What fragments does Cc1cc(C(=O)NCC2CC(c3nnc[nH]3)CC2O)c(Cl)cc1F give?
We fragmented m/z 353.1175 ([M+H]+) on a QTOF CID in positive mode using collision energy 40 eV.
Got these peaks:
strong, 30-100%: 171.0014 | medium, 5-30%: 148.0876 143.0067 | weak, 0-5%: 133.0640
Collision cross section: 181.9
